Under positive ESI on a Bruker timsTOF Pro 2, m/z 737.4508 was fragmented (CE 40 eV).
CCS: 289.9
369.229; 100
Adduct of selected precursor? [2M+H]+. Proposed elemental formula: C21H28N4O2. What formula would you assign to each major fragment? 369.229 C21H29N4O2+.
